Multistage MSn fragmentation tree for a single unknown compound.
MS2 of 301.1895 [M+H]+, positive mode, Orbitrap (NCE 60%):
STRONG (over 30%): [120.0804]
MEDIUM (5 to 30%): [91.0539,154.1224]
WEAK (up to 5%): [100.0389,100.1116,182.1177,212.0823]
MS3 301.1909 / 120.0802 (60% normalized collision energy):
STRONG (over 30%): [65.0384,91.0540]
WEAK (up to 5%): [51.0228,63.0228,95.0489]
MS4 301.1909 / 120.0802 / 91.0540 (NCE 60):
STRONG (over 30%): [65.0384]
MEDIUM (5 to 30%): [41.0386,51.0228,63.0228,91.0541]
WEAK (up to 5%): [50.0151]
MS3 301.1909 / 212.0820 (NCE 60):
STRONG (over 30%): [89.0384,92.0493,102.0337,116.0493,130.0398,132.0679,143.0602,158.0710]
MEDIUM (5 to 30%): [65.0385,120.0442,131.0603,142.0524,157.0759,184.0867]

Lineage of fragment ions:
C18H25N2O2+, minus C10H15NO2 gives C8H10N+, minus CH3N gives C7H7+
Q: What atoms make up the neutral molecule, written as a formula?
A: C18H24N2O2
Q: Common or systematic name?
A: 4-(azepan-1-ylcarbonyl)-1-(2-methylphenyl)pyrrolidin-2-one
Q: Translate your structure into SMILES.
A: C1C(=O)N(c2ccccc2C)CC1C(=O)N1CCCCCC1
